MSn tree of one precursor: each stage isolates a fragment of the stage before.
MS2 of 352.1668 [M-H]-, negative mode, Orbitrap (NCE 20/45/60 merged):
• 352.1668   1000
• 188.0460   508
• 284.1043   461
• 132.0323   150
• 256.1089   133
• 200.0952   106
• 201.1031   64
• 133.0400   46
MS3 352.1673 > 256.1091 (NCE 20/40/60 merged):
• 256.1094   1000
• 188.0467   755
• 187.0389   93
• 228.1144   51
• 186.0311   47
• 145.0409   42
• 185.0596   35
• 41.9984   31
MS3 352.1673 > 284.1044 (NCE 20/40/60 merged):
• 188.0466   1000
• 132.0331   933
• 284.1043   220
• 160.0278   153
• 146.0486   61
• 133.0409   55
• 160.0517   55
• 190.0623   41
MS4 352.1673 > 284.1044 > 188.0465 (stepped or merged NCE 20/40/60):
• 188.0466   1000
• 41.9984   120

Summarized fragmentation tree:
C20H22N3O3- -(C6H8O)-> C14H14N3O2-
C20H22N3O3- -(C5H8)-> C15H14N3O3- -(C6H8O)-> C9H6N3O2-
Which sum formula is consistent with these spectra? C20H23N3O3
What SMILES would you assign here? Cc1ccoc1CN(C)C(=O)c1ccc2c(c1)[nH]c(=O)n2C1CCCC1
